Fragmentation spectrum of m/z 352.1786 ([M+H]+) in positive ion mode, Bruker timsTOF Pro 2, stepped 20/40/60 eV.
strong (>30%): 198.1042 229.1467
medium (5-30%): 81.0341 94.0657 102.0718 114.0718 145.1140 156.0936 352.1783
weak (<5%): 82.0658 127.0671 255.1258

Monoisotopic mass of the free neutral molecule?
351.1707
What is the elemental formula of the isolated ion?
C16H23FN5O3+
For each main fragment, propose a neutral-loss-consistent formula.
229.1467 C10H18FN4O+, 198.1042 C9H13FN3O+, 114.0718 C6H9FN+
How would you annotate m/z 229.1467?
C10H18FN4O+
Loss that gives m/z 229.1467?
C6H5NO2
MolecularFormula:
C16H22FN5O3
Hydrogen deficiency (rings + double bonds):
8
Which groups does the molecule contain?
tertiary amine, urea, pyrrolidine, furan
Which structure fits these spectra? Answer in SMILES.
Cc1nc(CN2CC(F)CC2CN(C)C(=O)NCc2ccco2)no1
